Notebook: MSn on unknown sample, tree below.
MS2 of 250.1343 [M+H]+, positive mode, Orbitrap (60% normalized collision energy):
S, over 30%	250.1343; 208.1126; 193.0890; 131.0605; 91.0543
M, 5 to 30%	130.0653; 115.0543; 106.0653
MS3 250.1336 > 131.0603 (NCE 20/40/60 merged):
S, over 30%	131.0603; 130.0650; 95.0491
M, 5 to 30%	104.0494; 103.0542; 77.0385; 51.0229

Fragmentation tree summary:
C16H16N3+ -(C8H9N)-> C8H7N2+
formula: C16H15N3
class: Benzazepines / Dibenzazepines
smiles: NC1=NCC2c3ccccc3Cc3ccccc3N12
name: epinastine
